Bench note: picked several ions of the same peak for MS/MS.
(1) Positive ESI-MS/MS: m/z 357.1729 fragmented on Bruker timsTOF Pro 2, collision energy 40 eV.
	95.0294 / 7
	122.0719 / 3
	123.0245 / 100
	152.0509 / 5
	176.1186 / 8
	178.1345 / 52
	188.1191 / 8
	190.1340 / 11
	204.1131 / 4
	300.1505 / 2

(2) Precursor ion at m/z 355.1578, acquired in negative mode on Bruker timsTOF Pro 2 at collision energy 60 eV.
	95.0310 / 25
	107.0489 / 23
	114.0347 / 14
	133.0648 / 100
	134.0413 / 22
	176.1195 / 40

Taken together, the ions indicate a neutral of 356.1656 from 357.1729 as [M+H]+, 356.1651 from 355.1578 as [M-H]-.
- What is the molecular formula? C19H21FN4O2
- Peak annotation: from the [M+H]+ precursor, 190.1340 C11H16N3+, 176.1186 C10H14N3+, 152.0509 C8H7FNO+, 123.0245 C7H4FO+, 95.0294 C6H4F+
- Annotation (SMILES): O=C(CNC(=O)c1ccc(F)cc1)Nc1ccc(N2CCCCC2)nc1
